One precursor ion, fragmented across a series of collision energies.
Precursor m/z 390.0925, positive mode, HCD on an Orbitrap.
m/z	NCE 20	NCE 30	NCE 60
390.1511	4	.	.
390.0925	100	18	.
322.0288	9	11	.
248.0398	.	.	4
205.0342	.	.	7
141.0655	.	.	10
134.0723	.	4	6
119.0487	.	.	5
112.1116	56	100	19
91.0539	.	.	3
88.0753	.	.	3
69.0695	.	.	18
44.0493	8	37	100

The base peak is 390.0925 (C16H25INO2+) when the collision energy is low and 44.0493 (C2H6N+) when it is high.
Q: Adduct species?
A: [M+H]+
Q: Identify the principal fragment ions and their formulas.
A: 322.0288 C11H17INO2+, 112.1116 C7H14N+, 69.0695 C5H9+, 44.0493 C2H6N+
Q: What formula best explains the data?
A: C16H24INO2
Q: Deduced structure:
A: Cc1ccc(OCCOCCNC2CCCC2)c(I)c1
Q: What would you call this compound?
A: N-cyclopentyl-N-{2-[2-(2-iodo-4-methylphenoxy)ethoxy]ethyl}amine
